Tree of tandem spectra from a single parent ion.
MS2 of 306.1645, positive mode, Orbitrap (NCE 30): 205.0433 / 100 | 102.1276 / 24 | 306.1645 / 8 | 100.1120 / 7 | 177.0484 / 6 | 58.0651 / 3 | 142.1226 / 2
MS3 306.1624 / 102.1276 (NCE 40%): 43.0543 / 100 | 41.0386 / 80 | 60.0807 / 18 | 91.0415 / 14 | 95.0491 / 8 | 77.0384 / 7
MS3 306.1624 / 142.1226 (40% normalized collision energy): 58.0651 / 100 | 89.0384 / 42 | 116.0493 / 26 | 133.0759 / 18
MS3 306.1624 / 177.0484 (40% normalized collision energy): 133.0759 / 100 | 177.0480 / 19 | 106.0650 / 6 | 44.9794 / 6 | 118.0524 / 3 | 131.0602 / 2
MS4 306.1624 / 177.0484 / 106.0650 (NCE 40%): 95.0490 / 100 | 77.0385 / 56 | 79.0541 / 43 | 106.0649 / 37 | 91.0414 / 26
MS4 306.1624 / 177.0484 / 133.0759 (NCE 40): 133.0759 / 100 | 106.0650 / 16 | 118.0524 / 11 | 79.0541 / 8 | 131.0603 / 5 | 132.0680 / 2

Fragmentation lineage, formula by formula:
C16H24N3OS+, minus C10H8N2OS gives C6H16N+
C16H24N3OS+, minus C8H8N2S gives C8H16NO+
C16H24N3OS+, minus C7H15NO gives C9H9N2S+, minus C2HNS gives C7H8N+
C16H24N3OS+, minus C7H15NO gives C9H9N2S+, minus CS gives C8H9N2+
adduct: [M+H]+
formula: C16H23N3OS
smiles: c1(SCC(=O)N(C(C)C)C(C)C)nc2ccc(C)cc2[nH]1
